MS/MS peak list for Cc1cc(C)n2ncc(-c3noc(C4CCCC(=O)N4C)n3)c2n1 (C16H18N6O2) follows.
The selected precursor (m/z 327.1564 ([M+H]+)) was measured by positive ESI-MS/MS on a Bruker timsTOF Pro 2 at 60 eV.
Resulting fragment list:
strong (>30%): 112.076 [C6H10NO+] 84.081 [C5H10N+]
medium (5-30%): 134.072 [C7H8N3+] 82.066 [C5H8N+] 107.061 [C6H7N2+]
weak (<5%): 161.083 109.077 [C6H9N2+]
